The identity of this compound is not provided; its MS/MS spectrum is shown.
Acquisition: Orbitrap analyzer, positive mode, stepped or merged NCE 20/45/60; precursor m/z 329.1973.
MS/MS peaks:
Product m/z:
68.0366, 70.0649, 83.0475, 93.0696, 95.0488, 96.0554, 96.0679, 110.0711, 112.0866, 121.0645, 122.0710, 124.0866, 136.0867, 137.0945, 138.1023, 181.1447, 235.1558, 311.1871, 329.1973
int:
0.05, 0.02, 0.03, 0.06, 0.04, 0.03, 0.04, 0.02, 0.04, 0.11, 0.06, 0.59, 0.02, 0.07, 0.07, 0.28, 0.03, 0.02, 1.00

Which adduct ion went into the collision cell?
[M+H]+
What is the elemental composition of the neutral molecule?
C18H24N4O2
What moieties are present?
amide; aniline nitrogen; benzene ring; piperazine; imidazole
Putative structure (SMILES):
CCn1ccnc1N1CCN(C(=O)C(C)Oc2ccccc2)CC1
